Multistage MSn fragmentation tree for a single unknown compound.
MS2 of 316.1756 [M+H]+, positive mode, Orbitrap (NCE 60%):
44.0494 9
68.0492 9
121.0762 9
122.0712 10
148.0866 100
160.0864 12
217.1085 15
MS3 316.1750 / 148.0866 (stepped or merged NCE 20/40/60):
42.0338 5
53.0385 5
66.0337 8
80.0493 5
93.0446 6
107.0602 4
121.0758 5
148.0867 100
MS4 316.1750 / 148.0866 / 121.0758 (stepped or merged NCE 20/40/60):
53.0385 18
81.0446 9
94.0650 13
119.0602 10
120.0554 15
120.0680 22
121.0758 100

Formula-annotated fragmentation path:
C16H22N5O2+, minus C8H12N2O2 gives C8H10N3+, minus CHN gives C7H9N2+
Based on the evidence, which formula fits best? C16H21N5O2
In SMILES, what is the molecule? Cc1ccc(N2CC(N(C)C(=O)Cc3c(C)noc3C)C2)nn1
